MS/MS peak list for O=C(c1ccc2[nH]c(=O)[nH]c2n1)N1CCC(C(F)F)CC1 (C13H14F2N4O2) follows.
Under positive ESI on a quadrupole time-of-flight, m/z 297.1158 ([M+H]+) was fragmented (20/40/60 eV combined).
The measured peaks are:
ProductMz = 79.0291, 80.0133, 106.0402, 107.0243, 134.0355, 136.0937, 152.0462, 162.0304, 297.1160
RelativeIntensity = 13, 3, 11, 12, 100, 5, 2, 76, 37
label = -, -, C5H4N3+, -, C6H4N3O+, C6H12F2N+, -, C7H4N3O2+, C13H15F2N4O2+
